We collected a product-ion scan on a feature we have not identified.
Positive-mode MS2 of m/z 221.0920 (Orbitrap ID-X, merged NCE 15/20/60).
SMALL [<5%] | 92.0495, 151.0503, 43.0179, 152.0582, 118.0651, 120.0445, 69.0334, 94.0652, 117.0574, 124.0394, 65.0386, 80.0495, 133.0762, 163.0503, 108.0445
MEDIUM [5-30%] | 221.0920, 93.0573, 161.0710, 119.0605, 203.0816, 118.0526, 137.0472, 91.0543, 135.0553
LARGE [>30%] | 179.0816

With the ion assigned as [M+H]+, the free molecule has mass 221.0920 - 1.0073 = 220.0847.
We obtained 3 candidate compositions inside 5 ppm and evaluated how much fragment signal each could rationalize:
C11H12N2O3 -0.3 ppm, 100%
C9H14F2N2S +0.7 ppm, 15%
C6H13ClN6O +3.6 ppm, 13%
Alternative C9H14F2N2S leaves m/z 179.0816 unexplained; C11H12N2O3 annotates it as C9H11N2O2+.
The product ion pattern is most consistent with C11H12N2O3 (mass error -0.3 ppm, RDBE 7).
Subformula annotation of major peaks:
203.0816 C11H11N2O2+, loss of water (H2O)
179.0816 C9H11N2O2+, loss of C2H2O
161.0710 C9H9N2O+, loss of C2H4O2
119.0605 C7H7N2+, loss of C4H6O3
93.0573 C6H7N+, loss of C5H6NO3
Bond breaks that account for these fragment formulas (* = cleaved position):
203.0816 *C(=O)c1ccc2c(c1)NC(=O)CC(C)N2
179.0816 *Nc1cc(C(=O)O)ccc1NC(*)C
161.0710 *c1ccc2c(c1)NC(=O)CC(*)N2
Formula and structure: C11H12N2O3; CC1CC(=O)Nc2cc(C(=O)O)ccc2N1
